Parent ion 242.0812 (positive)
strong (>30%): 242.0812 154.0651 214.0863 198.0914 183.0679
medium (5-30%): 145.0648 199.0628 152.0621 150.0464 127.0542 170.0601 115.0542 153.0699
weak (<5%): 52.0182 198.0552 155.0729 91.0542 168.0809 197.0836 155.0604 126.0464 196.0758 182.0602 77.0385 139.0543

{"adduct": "[M+H]+", "neutral_mass": "241.0739", "candidate_formulas": "C14H11NO3 (+0.1 ppm), C6H15N3O5S (+2.8 ppm), C11H12FNO4 (-4.6 ppm); 11 CHNOPSFCl formulas within 5 ppm", "formula": "C14H11NO3", "precursor_ion": "C14H12NO3+", "neutral_losses": "CO (carbon monoxide) to 214.0863, CO2 (carbon dioxide) to 198.0914", "diagnostic_ions": "91.0542 = benzyl/tropylium", "rdbe": "10", "smiles": "O=C(O)c1cncc(-c2ccc3c(c2)CCO3)c1", "name": "5-(2,3-dihydro-1-benzofuran-5-yl)pyridine-3-carboxylic acid", "instrument": "Orbitrap ID-X, MSn scans merged into one pseudo-MS2", "collision_energy": "stepped or merged NCE 20/40/60"}
